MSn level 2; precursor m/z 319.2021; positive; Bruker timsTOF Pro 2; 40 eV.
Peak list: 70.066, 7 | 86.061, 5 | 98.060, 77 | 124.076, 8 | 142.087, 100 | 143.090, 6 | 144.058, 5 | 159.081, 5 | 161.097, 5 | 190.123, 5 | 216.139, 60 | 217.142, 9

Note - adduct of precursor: [M+H]+. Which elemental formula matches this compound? C18H26N2O3. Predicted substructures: lactam; alcohol; methoxy; tertiary amine; benzene ring. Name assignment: 1-[2-hydroxy-3-(6-methoxy-2,3,4,5-tetrahydro-1H-3-benzazepin-3-yl)propyl]pyrrolidin-2-one. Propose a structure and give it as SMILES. COc1cccc2c1CCN(CC(O)CN1CCCC1=O)CC2.
